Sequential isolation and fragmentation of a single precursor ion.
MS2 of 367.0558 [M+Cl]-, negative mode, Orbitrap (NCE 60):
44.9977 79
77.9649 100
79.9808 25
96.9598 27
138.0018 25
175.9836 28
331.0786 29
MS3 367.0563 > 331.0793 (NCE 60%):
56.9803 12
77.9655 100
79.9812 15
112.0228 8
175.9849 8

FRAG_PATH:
C13H20ClN2O4S2- -(ClH)-> C13H19N2O4S2-
1. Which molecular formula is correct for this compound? C13H20N2O4S2
2. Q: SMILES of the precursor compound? NS(=O)(=O)c1cc(C)c(C(=O)N(C)CC2CCCOC2)s1
